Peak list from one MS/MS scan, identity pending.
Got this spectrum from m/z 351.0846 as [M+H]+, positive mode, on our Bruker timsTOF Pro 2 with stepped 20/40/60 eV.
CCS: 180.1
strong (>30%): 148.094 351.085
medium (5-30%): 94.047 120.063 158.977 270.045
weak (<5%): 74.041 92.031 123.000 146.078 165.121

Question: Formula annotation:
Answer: C15H18Cl2F2N2O
Question: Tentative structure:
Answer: O=C(Cc1ccc(Cl)c(Cl)c1)NC1CCN(CC(F)F)CC1
Question: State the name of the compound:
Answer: 2-(3,4-dichlorophenyl)-N-[1-(2,2-difluoroethyl)piperidin-4-yl]acetamide
